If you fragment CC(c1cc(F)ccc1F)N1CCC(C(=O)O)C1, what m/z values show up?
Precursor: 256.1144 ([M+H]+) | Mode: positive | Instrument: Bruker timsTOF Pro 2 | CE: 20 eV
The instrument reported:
strong (>30%): 116.0709 [C5H10NO2+] 141.0514 [C8H7F2+] 256.1150 [C13H16F2NO2+]
medium (5-30%): 98.0604 [C5H8NO+]
weak (<5%): 70.0657 [C4H8N+] 114.0551 [C5H8NO2+] 121.0447 [C8H6F+]
Collision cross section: 152.3
